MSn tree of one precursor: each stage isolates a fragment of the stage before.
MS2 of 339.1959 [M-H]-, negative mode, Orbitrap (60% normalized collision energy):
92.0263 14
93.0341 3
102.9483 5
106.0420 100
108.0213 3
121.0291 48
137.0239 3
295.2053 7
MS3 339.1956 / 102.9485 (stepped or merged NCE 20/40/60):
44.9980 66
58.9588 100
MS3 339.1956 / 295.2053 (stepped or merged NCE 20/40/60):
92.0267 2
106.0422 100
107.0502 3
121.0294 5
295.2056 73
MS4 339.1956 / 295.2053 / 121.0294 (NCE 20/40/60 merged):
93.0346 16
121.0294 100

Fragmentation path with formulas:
C22H27O3-, minus CO2 gives C21H27O-
{"formula": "C22H28O3", "smiles": "CCCCCCCc1ccc(CCc2cccc(O)c2C(=O)O)cc1"}
